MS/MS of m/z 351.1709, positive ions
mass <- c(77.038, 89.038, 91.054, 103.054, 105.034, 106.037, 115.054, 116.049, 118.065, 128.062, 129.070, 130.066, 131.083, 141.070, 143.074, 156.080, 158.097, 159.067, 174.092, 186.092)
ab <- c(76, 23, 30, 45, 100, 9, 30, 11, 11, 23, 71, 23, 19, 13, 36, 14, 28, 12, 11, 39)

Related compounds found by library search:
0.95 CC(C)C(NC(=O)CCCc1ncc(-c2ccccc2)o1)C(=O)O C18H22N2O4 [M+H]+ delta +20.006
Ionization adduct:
[M+H]+
What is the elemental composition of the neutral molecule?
C21H22N2O3
Major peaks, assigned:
105.034 C7H5O+; 103.054 C8H7+; 77.038 C6H5+
Identify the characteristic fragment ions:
91.054 = benzyl/tropylium; 77.038 = phenyl
Functional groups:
amide, methoxy, benzene ring
Structure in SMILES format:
COCc1ccc(NC(=O)CCCc2ncc(-c3ccccc3)o2)cc1
Instrument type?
Bruker timsTOF Pro 2
Collision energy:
60 eV
Collision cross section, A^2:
196.9
